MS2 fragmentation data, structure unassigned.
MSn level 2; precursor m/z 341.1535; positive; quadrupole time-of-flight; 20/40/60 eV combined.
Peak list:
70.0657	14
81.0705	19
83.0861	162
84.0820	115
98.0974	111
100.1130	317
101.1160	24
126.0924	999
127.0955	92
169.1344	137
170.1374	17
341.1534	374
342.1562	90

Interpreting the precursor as [M+H]+ gives M = 341.1535 - 1.0073, i.e. 340.1462 Da.
formula_candidates=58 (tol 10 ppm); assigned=C16H24N2O4S; error=+1.6 ppm; rdbe=6
Explained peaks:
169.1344 C9H17N2O+, loss of C7H8O3S
126.0924 C7H12NO+, loss of C9H13NO3S
100.1130 C6H14N+, loss of C10H11NO4S
98.0974 C6H12N+, loss of C10H13NO4S
84.0820 C5H10N+, loss of C11H15NO4S; tetrahydropyridinium (piperidine type)
83.0861 C6H11+, loss of C10H14N2O4S
Which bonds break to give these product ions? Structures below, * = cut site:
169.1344 *CCNC(=O)N1CCCC(C)C1
126.0924 *C(=O)N1CCCC(C)C1
100.1130 *N1CCCC(C)C1
98.0974 *N1CCCC(C)C1
Final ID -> CC1CCCN(C(=O)NCCOc2ccc(S(C)(=O)=O)cc2)C1 | C16H24N2O4S
